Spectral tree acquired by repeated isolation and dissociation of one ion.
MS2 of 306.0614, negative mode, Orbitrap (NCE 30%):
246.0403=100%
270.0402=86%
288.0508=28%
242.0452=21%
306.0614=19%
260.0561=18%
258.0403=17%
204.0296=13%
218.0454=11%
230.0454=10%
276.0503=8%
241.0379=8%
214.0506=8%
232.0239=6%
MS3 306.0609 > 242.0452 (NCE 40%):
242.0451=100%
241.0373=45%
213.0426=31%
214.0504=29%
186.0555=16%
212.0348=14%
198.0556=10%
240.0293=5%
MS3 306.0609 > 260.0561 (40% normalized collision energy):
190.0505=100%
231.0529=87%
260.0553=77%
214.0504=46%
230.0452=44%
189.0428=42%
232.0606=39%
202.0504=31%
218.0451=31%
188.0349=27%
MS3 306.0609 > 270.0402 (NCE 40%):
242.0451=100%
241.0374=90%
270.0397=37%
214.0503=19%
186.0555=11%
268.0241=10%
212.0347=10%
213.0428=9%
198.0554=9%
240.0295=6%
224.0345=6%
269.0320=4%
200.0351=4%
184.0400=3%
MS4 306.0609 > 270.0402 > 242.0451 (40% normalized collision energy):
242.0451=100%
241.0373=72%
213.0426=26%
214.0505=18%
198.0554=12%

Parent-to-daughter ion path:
C14H12NO7- -(CH4O3)-> C13H8NO4-
C14H12NO7- -(CH2O2)-> C13H10NO5-
C14H12NO7- -(H4O2)-> C14H8NO5- -(CO)-> C13H8NO4-
adduct: [M-H]-
formula: C14H13NO7
np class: Alkaloids; Tyrosine alkaloids; Amarylidaceae alkaloids
name: Narciclasine
smiles: c1(O)c2c(cc3c1C(=O)NC1C3=CC(O)C(O)C1O)OCO2
reported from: Hymenocallis littoralis, Lycoris sanguinea, among others
